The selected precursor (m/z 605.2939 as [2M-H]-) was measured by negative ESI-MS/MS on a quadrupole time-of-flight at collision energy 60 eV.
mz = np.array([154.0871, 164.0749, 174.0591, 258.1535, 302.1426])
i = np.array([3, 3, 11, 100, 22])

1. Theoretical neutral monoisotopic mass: 303.1504
2. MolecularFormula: C14H25NO4S
3. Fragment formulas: 302.1426 C14H24NO4S-, 258.1535 C13H24NO2S-, 174.0591 C7H12NO2S-, 164.0749 C6H14NO2S-, 154.0871 C8H12NO2-
4. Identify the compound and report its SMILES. CC(C)(C)CCS(=O)(=O)N1CCC2(C(=O)O)CCCC12
